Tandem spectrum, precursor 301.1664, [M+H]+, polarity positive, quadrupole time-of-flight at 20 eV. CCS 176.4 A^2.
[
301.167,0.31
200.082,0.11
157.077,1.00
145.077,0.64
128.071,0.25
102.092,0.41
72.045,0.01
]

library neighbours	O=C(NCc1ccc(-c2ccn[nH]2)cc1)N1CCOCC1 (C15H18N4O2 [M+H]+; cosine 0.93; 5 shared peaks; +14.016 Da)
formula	C16H20N4O2
smiles	CC1COCCN1C(=O)NCc1ccc(-c2ccn[nH]2)cc1
